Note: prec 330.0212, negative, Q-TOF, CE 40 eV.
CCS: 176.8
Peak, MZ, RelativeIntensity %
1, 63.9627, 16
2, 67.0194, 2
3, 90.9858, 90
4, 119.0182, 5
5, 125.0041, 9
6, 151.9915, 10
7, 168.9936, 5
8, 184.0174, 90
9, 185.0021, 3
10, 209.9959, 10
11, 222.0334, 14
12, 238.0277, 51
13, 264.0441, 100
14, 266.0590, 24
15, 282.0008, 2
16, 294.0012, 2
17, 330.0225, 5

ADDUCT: [M-H]-
FORMULA: C13H14ClNO5S
GROUPS: ester, amide, methoxy, benzene ring, aryl chloride
SMILES: COC(=O)c1cc(NC(=O)C2CCS(=O)(=O)C2)ccc1Cl
NAME: methyl 2-chloro-5-(1,1-dioxo-1lambda6-thiolane-3-amido)benzoate
